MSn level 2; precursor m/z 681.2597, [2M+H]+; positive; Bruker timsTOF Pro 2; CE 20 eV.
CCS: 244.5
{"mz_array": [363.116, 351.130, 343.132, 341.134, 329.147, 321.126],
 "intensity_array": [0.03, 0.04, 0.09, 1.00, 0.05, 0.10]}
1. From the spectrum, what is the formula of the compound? C16H21FN2O3S
